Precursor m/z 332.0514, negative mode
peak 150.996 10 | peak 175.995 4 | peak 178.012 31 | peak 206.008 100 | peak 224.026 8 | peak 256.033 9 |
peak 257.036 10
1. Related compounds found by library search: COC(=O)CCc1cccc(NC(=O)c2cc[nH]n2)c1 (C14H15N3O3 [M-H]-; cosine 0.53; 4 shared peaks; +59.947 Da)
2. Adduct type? [M-H]-
3. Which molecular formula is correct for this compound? C15H12FN3O3S
4. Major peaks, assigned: 256.033 C13H7FN3S-, 206.008 C10H5FNOS-, 178.012 C9H5FNS-
5. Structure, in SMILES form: COC(=O)c1sc2cccc(F)c2c1CNC(=O)c1cnc[nH]1
6. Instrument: Bruker timsTOF Pro 2
7. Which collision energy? 40 eV
8. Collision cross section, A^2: 171.3
